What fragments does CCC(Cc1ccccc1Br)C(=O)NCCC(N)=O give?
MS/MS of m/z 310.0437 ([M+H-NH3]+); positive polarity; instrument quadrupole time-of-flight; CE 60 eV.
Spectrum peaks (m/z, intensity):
168.9645 100
90.0472 57
89.0388 23
63.0232 3
